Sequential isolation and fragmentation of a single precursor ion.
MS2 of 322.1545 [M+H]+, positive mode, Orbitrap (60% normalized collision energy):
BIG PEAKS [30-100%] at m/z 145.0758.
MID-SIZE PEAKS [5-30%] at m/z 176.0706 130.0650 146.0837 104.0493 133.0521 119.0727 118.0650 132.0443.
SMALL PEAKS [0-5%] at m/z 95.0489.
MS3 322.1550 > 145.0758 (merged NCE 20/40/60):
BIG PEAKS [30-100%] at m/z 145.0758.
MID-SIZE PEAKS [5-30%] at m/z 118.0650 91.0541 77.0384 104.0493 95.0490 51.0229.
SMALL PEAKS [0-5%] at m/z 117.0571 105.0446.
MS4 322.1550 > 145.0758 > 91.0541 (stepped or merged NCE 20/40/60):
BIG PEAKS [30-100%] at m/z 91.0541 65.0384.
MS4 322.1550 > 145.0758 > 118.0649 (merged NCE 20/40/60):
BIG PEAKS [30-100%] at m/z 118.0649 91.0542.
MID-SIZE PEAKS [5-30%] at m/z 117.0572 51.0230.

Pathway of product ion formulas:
C19H20N3O2+ -(C10H11NO2)-> C9H9N2+ -(C2H2N2)-> C7H7+
C19H20N3O2+ -(C10H11NO2)-> C9H9N2+ -(CHN)-> C8H8N+
formula	C19H19N3O2
smiles	COc1ccc(C(C#N)N2CCC(c3ccccc3)=N2)cc1OC
